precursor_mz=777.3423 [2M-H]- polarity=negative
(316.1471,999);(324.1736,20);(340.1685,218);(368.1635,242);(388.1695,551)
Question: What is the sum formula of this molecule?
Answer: C20H24FN3O4
Question: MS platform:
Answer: Bruker timsTOF Pro 2
Question: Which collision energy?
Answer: 40 eV
Question: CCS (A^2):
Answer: 277.6
